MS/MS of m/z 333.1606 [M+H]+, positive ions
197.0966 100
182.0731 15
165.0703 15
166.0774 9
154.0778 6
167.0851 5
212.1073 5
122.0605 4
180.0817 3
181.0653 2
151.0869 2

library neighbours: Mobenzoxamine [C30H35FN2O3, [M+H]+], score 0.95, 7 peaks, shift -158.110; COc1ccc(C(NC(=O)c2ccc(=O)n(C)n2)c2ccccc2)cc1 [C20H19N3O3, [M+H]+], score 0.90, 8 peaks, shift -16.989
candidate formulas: C14H25F4O2P (+1.5 ppm), C21H20N2O2 (+2.5 ppm), C15H25ClN2O4 (+9.1 ppm), C14H25N2O5P (+9.7 ppm); 53 CHNOPSFCl formulas within 10 ppm
formula: C21H20N2O2
rdbe: 13
smiles: O=C(NC(c1ccccc1)c1ccc(OC)cc1)c1ccc(C)nc1
instrument: Bruker timsTOF Pro 2
collision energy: 40 eV
ccs: 193.7
